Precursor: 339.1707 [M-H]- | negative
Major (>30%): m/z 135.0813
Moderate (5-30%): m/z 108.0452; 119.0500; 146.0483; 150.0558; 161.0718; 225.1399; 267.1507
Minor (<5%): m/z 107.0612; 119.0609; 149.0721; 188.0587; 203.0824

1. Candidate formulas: C14H25N6O2P (+0.9 ppm), C20H24N2O3 (-2.1 ppm), C20H27ClF2 (+3.1 ppm), C13H24N8OS (-4.1 ppm), C14H29ClN2O5 (+4.3 ppm); 21 CHNOPSFCl formulas within 5 ppm
2. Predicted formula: C20H24N2O3
3. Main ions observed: 267.1507 C17H19N2O-, 203.0824 C11H11N2O2-, 161.0718 C9H9N2O-, 146.0483 C8H6N2O-, 135.0813 C9H11O-, 119.0609 C7H7N2-, 119.0500 C8H7O-
4. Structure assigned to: N-[3-(acetylamino)phenyl]-2-(4-isopropylphenoxy)propanamide
5. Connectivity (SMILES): CC(C)c1ccc(OC(C)C(=O)Nc2cccc(NC(C)=O)c2)cc1
6. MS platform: Orbitrap ID-X
7. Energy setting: NCE 60%
